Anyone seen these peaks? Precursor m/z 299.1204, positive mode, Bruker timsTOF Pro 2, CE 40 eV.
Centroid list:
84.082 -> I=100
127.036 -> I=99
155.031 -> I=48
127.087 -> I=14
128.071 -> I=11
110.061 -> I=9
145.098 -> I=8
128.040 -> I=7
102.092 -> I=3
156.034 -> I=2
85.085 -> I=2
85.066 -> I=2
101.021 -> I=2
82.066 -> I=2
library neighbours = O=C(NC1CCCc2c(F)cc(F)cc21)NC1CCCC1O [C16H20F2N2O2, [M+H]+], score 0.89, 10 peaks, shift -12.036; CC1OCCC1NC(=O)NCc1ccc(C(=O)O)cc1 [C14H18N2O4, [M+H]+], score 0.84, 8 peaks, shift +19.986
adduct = [M+H]+
candidate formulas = C9H22N4O3S2 (-0.7 ppm), C14H16F2N2O3 (+0.8 ppm), C12H18F4N2S (+1.5 ppm); 38 CHNOPSFCl formulas within 10 ppm
formula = C14H16F2N2O3
precursor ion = C14H17F2N2O3+
fragments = 155.031 C8H5F2O+; 127.036 C7H5F2+; 84.082 C5H10N+
groups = alcohol, urea, benzene ring, piperidine, aryl fluoride
smiles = O=C(NC1COc2cc(F)cc(F)c21)N1CCCC(O)C1
